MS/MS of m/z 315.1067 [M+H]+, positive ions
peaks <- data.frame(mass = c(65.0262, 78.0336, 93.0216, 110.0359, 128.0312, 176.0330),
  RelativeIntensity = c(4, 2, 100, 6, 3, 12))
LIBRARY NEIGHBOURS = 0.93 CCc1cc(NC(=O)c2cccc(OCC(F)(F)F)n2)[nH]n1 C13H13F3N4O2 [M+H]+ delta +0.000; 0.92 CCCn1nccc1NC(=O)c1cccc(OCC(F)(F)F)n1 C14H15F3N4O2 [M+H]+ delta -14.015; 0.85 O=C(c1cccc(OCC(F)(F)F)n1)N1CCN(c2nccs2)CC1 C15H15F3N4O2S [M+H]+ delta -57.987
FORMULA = C13H13F3N4O2
FRAGMENTS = 176.0330 C7H5F3NO+, 65.0262 C4H3N+
SMILES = CCn1cc(NC(=O)c2cccc(OCC(F)(F)F)n2)cn1
NAME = N-(1-ethyl-1H-pyrazol-4-yl)-6-(2,2,2-trifluoroethoxy)pyridine-2-carboxamide
INSTRUMENT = Bruker timsTOF Pro 2
COLLISION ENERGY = 60 eV
CCS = 170.5
